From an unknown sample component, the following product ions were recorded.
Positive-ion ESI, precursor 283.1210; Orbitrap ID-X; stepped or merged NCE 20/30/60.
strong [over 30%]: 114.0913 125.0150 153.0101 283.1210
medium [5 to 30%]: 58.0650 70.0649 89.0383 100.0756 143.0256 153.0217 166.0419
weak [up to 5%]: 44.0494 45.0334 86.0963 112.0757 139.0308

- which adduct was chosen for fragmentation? [M+H]+
- Write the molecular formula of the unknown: C14H19ClN2O2
- Identify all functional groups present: amide; tertiary amine; benzene ring; morpholine; aryl chloride
- Structure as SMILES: Cc1ccc(C(=O)NCC2CN(C)CCO2)cc1Cl
